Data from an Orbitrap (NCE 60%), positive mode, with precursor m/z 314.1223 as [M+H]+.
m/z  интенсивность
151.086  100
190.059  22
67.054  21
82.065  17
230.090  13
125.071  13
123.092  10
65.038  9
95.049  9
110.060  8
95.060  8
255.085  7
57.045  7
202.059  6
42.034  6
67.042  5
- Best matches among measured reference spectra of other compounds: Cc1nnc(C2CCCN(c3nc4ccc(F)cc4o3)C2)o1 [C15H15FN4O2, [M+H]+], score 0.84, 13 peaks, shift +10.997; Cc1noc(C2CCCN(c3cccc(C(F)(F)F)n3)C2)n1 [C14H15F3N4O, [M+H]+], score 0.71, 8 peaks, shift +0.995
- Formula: C13H14F3N5O
- Functional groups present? piperidine, pyrimidine, trifluoromethyl
- Structure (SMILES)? Cc1nnc(C2CCCN(c3nccc(C(F)(F)F)n3)C2)o1
